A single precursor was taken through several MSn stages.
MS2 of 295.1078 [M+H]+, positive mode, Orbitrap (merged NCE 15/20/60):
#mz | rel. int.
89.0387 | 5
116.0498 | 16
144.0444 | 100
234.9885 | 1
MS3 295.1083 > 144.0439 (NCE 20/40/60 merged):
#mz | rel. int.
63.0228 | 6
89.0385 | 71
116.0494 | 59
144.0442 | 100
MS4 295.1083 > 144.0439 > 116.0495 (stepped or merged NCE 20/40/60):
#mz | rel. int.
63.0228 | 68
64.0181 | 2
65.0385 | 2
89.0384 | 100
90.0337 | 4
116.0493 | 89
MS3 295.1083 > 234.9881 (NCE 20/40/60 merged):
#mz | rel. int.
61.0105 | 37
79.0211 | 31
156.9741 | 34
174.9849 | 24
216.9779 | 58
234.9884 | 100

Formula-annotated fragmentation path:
C17H15N2O3+ -(C8H9NO2)-> C9H6NO+ -(CO)-> C8H6N+
Formula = C17H14N2O3
Name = Cephalandole B
Smiles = c1ccc(NC(=O)c2c[nH]c3ccccc23)c(C(=O)OC)c1
